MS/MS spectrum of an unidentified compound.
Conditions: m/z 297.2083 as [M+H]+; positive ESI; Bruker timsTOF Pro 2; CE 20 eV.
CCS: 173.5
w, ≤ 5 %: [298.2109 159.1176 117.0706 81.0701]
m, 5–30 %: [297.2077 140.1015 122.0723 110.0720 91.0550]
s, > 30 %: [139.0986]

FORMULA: C18H24N4
SMILES: c1ccc(C(CC2CCC2)NCc2nnc3n2CCC3)cc1
